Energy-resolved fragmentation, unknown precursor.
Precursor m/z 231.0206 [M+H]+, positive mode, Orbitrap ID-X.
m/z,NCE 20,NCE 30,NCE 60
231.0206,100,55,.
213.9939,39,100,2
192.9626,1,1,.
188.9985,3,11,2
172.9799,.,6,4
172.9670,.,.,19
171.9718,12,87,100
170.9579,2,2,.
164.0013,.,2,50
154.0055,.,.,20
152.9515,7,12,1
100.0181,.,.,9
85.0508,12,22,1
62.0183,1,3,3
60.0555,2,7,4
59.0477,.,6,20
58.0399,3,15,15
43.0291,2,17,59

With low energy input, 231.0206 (C8H9Cl2N4+) is the prominent product ion; with high energy input, 171.9718 (C7H4Cl2N+) is.
1. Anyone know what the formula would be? C8H8Cl2N4
2. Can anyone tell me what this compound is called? guanabenz
3. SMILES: NC(N)=NN=Cc1c(Cl)cccc1Cl
